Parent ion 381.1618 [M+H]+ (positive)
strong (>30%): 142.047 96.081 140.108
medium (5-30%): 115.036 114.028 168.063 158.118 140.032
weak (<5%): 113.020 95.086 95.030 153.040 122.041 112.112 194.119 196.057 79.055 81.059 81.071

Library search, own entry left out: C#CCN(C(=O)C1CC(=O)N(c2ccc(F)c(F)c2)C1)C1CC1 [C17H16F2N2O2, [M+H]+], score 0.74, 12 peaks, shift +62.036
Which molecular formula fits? C19H22F2N2O4
Contained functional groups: carboxylic acid; amide; lactam; benzene ring; piperidine; aryl fluoride
Give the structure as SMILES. O=C(O)CCC1CCCN(C(=O)C2CC(=O)N(c3cc(F)cc(F)c3)C2)C1
Putative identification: 3-{1-[1-(3,5-difluorophenyl)-5-oxopyrrolidine-3-carbonyl]piperidin-3-yl}propanoic acid
Which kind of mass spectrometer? Bruker timsTOF Pro 2
CE: 60 eV
Collision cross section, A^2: 186.2
